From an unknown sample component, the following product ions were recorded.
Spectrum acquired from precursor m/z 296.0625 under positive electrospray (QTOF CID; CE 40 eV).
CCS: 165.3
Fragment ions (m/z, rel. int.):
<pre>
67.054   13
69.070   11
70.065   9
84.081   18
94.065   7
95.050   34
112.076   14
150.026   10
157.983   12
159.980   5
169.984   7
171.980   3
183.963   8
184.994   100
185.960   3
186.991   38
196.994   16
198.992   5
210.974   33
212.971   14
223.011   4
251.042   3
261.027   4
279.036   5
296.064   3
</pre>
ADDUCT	[M+H]+
PRECURSOR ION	C13H15ClN3OS+
FORMULA	C13H14ClN3OS
SMILES	O=C1CCCC(CNc2nc3cc(Cl)ccc3s2)N1
